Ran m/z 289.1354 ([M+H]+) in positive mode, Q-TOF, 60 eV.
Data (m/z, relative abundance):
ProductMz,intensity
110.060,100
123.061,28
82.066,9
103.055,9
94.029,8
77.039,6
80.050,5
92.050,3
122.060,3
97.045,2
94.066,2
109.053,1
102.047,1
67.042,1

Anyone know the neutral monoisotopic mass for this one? 288.1274
Precursor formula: C16H18FN2O2+
Neutral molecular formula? C16H17FN2O2
Detected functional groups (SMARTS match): amide, benzene ring, pyridine, aryl fluoride
Structure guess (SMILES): Cc1ccc(OCC(=O)NCc2ccc(C)c(F)c2)cn1
Which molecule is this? N-[(3-fluoro-4-methylphenyl)methyl]-2-[(6-methylpyridin-3-yl)oxy]acetamide
